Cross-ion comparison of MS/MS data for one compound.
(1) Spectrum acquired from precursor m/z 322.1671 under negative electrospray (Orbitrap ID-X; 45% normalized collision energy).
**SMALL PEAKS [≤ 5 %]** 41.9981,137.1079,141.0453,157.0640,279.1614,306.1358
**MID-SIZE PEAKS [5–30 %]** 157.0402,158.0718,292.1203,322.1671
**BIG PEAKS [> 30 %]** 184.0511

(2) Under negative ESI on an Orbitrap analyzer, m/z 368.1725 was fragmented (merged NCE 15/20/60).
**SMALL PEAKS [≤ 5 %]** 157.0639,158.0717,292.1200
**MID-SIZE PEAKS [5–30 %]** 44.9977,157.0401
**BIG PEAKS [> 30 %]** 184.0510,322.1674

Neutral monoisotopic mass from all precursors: 323.1744 from 322.1671 as [M-H]-; 323.1743 from 368.1725 as [M+HCOO]-.
Deduce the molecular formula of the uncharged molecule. C18H21N5O. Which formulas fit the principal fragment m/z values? from the [M-H]- precursor, 292.1203 C16H14N5O-; 184.0511 C10H6N3O-; 158.0718 C9H8N3-; 157.0640 C9H7N3-; 41.9981 CNO-. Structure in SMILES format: c1ccc(-c2cn[nH]c2)cc1NC(=O)c1cn(C)nc1C(C)(C)C.
